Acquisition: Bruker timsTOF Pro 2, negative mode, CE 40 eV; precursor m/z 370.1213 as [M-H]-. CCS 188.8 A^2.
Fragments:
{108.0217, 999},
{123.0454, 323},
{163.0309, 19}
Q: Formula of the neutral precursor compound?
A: C19H18FN3O4
Q: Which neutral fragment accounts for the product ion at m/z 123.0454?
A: C12H10FN3O2
Q: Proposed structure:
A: COc1ccccc1OCCNC(=O)Cn1cnc2cc(F)ccc2c1=O
